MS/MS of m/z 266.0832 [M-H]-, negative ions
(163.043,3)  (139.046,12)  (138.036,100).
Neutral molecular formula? C13H14FNO4
Unsaturation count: 7
Enter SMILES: COc1ccc(N(C)C(=O)C2(C(=O)O)CC2)cc1F
Instrument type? Bruker timsTOF Pro 2
Energy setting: 60 eV
CCS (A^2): 168.9
